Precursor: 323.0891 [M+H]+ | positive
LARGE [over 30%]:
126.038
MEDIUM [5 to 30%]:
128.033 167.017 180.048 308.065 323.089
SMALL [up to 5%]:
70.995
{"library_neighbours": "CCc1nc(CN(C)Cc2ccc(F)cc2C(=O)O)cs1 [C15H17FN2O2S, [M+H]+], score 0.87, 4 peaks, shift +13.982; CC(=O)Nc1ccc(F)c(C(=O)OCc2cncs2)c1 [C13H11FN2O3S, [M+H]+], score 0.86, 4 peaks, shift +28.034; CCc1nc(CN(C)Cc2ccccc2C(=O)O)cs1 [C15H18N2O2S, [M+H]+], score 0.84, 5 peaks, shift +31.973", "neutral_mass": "322.0810", "formula": "C15H18N2O2S2", "precursor_ion": "C15H19N2O2S2+", "neutral_losses": "CH3 (a methyl radical) to 308.065", "smiles": "CCc1nc(CN(C)C(=O)c2ccc(S(C)=O)cc2)cs1", "instrument": "Bruker timsTOF Pro 2", "collision_energy": "20 eV", "ccs": "181.3"}
